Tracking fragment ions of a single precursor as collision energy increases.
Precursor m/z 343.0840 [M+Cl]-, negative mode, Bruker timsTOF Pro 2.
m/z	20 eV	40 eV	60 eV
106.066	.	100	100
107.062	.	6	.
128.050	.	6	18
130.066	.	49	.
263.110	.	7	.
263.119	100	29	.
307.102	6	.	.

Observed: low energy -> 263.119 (C17H15N2O-) base peak; high energy -> 106.066 (C7H8N-) base peak.
{"fragments": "263.119 C17H15N2O-; 130.066 C9H8N-; 128.050 C9H6N-; 106.066 C7H8N-", "formula": "C18H16N2O3", "smiles": "O=C(O)Cc1cccc(NC(=O)Cc2c[nH]c3ccccc23)c1"}
